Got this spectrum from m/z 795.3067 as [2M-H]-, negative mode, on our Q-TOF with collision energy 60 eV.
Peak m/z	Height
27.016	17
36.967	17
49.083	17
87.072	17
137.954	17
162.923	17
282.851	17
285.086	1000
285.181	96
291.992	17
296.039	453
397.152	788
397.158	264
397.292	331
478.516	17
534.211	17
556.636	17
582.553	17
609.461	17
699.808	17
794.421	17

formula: C18H21F3N4O3
rdbe: 9
smiles: CC(C)c1noc(CN2CCN(C(=O)c3ccc(C(F)(F)F)cc3O)CC2)n1
